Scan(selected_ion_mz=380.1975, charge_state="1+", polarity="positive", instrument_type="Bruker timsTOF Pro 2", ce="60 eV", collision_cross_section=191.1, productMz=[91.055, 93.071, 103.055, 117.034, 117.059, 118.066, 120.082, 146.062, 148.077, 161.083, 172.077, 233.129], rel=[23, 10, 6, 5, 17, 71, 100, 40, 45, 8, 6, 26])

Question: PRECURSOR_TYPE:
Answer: [M+H]+
Question: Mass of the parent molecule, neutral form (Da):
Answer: 379.1896
Question: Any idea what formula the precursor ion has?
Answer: C22H26N3O3+
Question: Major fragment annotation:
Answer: 148.077 C9H10NO+, 120.082 C8H10N+, 118.066 C8H8N+
Question: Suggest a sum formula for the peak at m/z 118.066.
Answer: C8H8N+
Question: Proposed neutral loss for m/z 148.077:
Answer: C13H16N2O2
Question: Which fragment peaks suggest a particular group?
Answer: 91.055 = benzyl/tropylium
Question: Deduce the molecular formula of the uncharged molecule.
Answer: C22H25N3O3
Question: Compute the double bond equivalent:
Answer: 12
Question: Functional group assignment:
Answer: amide, aniline nitrogen, benzene ring, morpholine
Question: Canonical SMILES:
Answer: Cc1ccc(C(=O)N2CCOCC2)cc1NCC(=O)N1CCc2ccccc21
Question: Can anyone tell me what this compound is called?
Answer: 1-(2,3-dihydro-1H-indol-1-yl)-2-{[2-methyl-5-(morpholine-4-carbonyl)phenyl]amino}ethan-1-one
